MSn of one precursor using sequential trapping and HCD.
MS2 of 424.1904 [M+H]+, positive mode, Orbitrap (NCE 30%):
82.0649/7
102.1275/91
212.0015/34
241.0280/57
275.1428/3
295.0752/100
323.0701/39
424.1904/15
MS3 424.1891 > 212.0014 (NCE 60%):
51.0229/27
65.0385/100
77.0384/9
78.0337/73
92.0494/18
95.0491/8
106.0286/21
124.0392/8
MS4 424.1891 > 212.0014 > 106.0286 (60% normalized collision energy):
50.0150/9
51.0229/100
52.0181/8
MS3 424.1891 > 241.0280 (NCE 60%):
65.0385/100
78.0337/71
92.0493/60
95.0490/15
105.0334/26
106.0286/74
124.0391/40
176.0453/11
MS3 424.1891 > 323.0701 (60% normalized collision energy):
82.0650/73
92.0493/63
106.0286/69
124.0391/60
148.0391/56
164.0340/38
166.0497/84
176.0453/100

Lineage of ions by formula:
C20H30N3O5S+ -(C12H24N2O)-> C8H6NO4S+ -(C2H2O3S)-> C6H4NO+
C20H30N3O5S+ -(C11H21NO)-> C9H9N2O4S+
C20H30N3O5S+ -(C6H15N)-> C14H15N2O5S+
Formula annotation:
C20H29N3O5S
Enter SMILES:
C(=O)(C1CCN(S(=O)(=O)c2ccc3c(c2)NC(=O)CO3)CC1)N(CCC)CCC
Name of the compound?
1-[(3-oxo-3,4-dihydro-2H-1,4-benzoxazin-6-yl)sulfonyl]-N,N-dipropylpiperidine-4-carboxamide
